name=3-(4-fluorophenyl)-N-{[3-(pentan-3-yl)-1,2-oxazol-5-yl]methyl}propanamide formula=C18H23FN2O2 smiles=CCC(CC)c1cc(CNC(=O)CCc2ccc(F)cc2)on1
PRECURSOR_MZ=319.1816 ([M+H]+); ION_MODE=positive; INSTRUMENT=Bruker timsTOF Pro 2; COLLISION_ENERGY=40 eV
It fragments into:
> 30 %: [109.0453, 123.0611]
5–30 %: [82.0294, 96.0446, 99.0559, 103.0547, 110.0605, 152.1076]
CCS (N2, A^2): 171.0
